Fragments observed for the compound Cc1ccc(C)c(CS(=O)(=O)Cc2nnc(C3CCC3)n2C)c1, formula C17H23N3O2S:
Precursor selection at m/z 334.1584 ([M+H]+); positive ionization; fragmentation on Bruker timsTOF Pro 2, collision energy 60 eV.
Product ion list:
# dominant (30-100%)
122.072 [C6H8N3+], 124.088 [C6H10N3+], 136.087 [C7H10N3+], 150.103 [C8H12N3+]
# intermediate (5-30%)
91.055 [C7H7+], 97.064, 119.086 [C9H11+], 135.080
